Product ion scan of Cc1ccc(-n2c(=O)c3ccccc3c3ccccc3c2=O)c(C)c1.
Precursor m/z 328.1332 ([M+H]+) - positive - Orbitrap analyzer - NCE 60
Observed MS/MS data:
s (above 30% of base peak): 79.054 / 103.054 [C8H7+] / 105.070 [C8H9+] / 120.081 / 153.070 / 165.071 / 178.066 [C13H8N+] / 181.066 / 196.077 [C13H10NO+] / 209.061 / 267.106 [C20H13N+] / 268.114 [C20H14N+] / 295.101 [C21H13NO+] | m (5-30%): 95.049 / 282.130 [C21H16N+] / 284.146 [C21H18N+]
